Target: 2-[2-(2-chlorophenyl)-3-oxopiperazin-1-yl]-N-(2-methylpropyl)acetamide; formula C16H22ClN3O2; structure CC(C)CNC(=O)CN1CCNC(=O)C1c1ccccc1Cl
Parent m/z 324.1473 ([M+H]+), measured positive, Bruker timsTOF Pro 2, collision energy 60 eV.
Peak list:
125.016 (100, C7H6Cl+), 103.055 (68), 139.031 (53), 166.042 (35, C9H9ClN+), 130.066 (32, C9H8N+), 72.045 (23, C3H6NO+), 131.072 (21, C9H9N+)
Collision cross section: 176.4
